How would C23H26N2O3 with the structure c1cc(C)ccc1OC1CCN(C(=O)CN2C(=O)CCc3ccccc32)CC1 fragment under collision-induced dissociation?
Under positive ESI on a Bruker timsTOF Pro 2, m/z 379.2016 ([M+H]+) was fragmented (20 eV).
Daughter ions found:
132.0815 : 4 [C9H10N+] | 160.0762 : 46 [C10H10NO+] | 188.0711 : 100 [C11H10NO2+] | 192.1388 : 20 [C12H18NO+]
CCS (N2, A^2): 290.5
